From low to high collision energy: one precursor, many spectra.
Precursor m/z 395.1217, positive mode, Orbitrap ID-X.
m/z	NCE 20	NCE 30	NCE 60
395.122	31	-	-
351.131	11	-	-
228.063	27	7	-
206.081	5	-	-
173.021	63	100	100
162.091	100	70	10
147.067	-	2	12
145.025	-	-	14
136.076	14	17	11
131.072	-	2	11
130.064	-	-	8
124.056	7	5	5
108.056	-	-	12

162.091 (C10H12NO+) is most intense at low collision energy but is overtaken by 173.021 (C8H4F3O+) at high collision energy.
Identify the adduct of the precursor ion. [M+H]+. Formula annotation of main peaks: 351.131 C18H18F3N2O2+, 228.063 C11H9F3NO+, 173.021 C8H4F3O+, 162.091 C10H12NO+, 147.067 C9H9NO+, 145.025 C7H4F3+, 136.076 C8H10NO+, 131.072 C9H9N+. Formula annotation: C19H17F3N2O4. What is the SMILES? COc1ccc(N2CC(CNC(=O)c3cccc(C(F)(F)F)c3)OC2=O)cc1.
